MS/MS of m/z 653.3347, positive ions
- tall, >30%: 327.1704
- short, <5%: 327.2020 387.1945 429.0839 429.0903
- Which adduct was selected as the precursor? [2M+H]+
- Which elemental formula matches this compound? C19H22N2O3
- Fragment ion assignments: 327.1704 C19H23N2O3+
- Instrument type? Bruker timsTOF Pro 2
- CE: 20 eV
- Collision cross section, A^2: 231.9
